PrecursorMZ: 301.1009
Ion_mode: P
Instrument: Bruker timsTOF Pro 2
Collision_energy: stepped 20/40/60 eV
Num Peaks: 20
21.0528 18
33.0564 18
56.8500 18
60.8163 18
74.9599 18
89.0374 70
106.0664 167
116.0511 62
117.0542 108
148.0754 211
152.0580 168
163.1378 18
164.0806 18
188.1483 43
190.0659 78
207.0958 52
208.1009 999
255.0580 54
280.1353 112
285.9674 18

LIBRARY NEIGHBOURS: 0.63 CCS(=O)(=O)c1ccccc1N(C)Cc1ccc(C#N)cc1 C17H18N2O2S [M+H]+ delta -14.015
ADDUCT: [M+H]+
FORMULA: C16H16N2O2S
FRAGMENTS: 255.0580 C14H11N2OS+, 208.1009 C14H12N2+, 190.0659 C14H8N+, 116.0511 C8H6N+, 106.0664 C7H8N+, 89.0374 C7H5+
SMILES: CCS(=O)(=O)c1ccc(NCc2ccc(C#N)cc2)cc1
